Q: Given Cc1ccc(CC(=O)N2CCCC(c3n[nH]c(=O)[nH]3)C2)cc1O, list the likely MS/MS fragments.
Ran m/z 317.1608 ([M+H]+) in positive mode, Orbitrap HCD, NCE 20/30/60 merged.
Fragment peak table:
91.0539 3 C7H7+
95.0488 3 C6H7O+
98.0346 5 C3H4N3O+
103.0539 3 C8H7+
121.0646 45 C8H9O+
140.0816 60 C6H10N3O+
169.1084 100 C7H13N4O+
317.1607 41 C16H21N4O3+
